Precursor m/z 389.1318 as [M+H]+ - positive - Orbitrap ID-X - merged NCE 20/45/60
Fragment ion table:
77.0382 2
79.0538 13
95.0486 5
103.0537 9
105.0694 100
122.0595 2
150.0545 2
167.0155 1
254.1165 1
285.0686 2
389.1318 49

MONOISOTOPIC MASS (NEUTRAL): 388.1245. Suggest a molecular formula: C23H20N2O2S. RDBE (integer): 15. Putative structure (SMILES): Oc1ccc(-c2csc(=Nc3ccccc3)n2CCc2ccccc2)c(O)c1.
